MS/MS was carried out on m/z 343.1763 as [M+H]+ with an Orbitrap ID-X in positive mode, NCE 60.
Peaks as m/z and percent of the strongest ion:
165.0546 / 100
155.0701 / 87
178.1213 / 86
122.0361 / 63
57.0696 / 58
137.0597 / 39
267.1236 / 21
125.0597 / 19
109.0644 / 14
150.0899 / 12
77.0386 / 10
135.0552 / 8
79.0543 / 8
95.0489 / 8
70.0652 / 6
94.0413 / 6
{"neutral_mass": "342.1692", "fragments": "178.1213 C9H14N4+; 165.0546 C9H9O3+; 122.0361 C7H6O2+", "formula": "C18H22N4O3", "groups": "amide; methoxy; benzene ring; pyrrolidine; pyrimidine", "smiles": "COc1cc(OC)cc(C(=O)NCc2ccnc(N3CCCC3)n2)c1"}
